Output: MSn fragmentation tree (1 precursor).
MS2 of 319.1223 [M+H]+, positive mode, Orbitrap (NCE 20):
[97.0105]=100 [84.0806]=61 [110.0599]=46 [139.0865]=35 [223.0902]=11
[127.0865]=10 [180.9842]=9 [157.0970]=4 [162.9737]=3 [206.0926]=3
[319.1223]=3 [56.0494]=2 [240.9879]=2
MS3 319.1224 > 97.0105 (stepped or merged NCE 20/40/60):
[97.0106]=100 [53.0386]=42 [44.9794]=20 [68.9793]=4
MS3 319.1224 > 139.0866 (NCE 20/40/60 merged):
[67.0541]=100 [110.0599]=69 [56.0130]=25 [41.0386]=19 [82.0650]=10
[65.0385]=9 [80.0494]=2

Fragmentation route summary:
C15H19N4O2S+ -(C10H14N4O2)-> C5H5S+
C15H19N4O2S+ -(C8H8N2OS)-> C7H11N2O+
- Molecular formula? C15H18N4O2S
- What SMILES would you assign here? O=C(NCc1cccs1)N1CCC(Oc2cnccn2)CC1
